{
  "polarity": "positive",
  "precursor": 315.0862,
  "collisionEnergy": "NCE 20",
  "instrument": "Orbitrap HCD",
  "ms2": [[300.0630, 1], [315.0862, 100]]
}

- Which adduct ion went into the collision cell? [M+H]+
- Enter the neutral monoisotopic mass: 314.0790
- Predicted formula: C17H14O6
- Which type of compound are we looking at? Phenylpropanoids and polyketides > Flavonoids
- Identify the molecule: 5,7-Dimethoxyluteolin
- Annotation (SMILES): COc1cc(OC)c2c(=O)cc(-c3ccc(O)c(O)c3)oc2c1
